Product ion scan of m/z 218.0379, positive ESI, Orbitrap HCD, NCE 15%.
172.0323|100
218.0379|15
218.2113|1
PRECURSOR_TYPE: [M+H]+
Possible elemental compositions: C9H9ClFNO2 (+0.2 ppm), C10H7N3OS (-1.7 ppm), C4H10Cl2FN5 (+4.1 ppm), C5H7F4N3S (+4.3 ppm); 7 CHNOPSFCl formulas within 5 ppm
Predicted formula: C9H9ClFNO2
Inferred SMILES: NC(Cc1c(F)cccc1Cl)C(=O)O
Proper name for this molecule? 2-CHLORO-6-FLUORO-DL-PHENYLALANINE
